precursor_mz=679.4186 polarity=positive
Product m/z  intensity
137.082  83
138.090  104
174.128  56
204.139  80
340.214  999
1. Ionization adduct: [2M+H]+
2. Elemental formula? C19H25N5O
3. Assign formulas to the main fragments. 340.214 C19H26N5O+, 204.139 C13H18NO+, 174.128 C12H16N+, 138.090 C8H12NO+, 137.082 C6H9N4+
4. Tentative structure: Cc1nnc2n1CCN(C(C(=O)N1CCCCC1)c1ccccc1)C2
5. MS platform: Bruker timsTOF Pro 2
6. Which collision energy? 20/40/60 eV combined
7. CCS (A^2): 266.1
